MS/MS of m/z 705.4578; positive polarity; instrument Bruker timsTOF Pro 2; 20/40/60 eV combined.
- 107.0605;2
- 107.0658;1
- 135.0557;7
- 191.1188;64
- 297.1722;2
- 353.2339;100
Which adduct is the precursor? [2M+H]+. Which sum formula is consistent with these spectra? C21H28N4O. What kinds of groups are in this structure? amide, aniline nitrogen, benzene ring, pyrazole. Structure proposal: CCC(C)n1ncc(C(=O)N2CCN(C)c3ccccc3C2)c1C1CC1.
